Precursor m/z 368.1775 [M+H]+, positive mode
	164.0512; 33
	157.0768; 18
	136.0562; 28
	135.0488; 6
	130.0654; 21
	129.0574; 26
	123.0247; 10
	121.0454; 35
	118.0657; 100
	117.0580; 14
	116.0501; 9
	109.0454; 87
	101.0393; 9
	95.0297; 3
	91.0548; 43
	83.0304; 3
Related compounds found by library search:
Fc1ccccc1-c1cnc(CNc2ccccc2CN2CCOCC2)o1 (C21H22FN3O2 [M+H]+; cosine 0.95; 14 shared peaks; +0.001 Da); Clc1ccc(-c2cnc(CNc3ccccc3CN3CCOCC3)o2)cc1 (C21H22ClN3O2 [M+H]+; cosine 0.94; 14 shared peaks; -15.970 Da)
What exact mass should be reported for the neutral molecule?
367.1696
Molecular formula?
C21H22FN3O2
Which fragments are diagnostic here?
109.0454 = fluorobenzyl
Top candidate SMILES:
Fc1ccc(-c2cnc(CNc3ccccc3CN3CCOCC3)o2)cc1
Which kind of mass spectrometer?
Bruker timsTOF Pro 2
Which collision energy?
60 eV
Collision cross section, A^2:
188.3
